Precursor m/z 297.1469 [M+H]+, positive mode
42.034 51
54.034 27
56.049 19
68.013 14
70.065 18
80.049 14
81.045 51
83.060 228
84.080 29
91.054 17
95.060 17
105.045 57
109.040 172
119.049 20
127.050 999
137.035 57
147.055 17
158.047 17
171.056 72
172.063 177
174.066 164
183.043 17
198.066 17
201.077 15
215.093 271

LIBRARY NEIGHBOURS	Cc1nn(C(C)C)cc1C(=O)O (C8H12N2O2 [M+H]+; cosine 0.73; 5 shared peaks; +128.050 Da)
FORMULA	C15H16N6O
SMILES	Cc1cc(C)n(-c2ccc(NC(=O)c3cn(C)cn3)cn2)n1
INSTRUMENT	Orbitrap ID-X
COLLISION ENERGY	NCE 60%
